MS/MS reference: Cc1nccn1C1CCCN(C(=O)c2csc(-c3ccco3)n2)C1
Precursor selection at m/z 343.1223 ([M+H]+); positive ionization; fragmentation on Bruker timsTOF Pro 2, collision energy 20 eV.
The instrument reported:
261.0703;1000 343.1232;617 177.9969;123 263.0672;76 207.0235;61
